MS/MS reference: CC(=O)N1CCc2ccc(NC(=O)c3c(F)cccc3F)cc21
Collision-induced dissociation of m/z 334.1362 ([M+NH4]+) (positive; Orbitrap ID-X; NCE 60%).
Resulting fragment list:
mz|Intensity
118.065|22
133.076|11
134.060|7
136.075|100
140.030|4
141.014|34
257.088|9
275.099|20
